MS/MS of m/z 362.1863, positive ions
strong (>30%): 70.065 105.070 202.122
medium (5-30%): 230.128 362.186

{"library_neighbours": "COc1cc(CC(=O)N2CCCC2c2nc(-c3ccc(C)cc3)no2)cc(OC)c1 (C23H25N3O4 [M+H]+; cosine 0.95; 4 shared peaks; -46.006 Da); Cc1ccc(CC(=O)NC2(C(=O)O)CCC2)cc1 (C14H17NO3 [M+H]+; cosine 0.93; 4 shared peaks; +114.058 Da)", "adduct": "[M+H]+", "formula": "C22H23N3O2", "fragments": "230.128 C13H16N3O+; 202.122 C13H16NO+; 105.070 C8H9+; 70.065 C4H8N+", "groups": "amide, benzene ring, pyrrolidine", "name": "1-{2-[3-(3-METHYLPHENYL)-1,2,4-OXADIAZOL-5-YL]PYRROLIDIN-1-YL}-2-PHENYLPROPAN-1-ONE", "smiles": "Cc1cccc(-c2noc(C3CCCN3C(=O)C(C)c3ccccc3)n2)c1", "instrument": "Orbitrap ID-X", "collision_energy": "NCE 15/20/60 merged"}
